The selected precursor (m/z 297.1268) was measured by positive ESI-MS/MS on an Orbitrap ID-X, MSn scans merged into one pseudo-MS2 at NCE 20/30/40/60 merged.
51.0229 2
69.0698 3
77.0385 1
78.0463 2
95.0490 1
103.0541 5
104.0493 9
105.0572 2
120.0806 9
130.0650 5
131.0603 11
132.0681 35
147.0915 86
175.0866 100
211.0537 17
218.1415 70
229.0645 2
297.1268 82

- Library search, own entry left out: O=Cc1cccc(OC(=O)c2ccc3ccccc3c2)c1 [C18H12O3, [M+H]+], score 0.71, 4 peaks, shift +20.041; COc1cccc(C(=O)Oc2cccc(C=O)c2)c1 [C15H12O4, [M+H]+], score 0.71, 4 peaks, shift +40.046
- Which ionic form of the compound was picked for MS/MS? [M+H]+
- Molecular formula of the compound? C14H20N2O3S
- Structure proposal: Cc1cccc(C2=NC(C(C)C)CO2)c1NS(C)(=O)=O
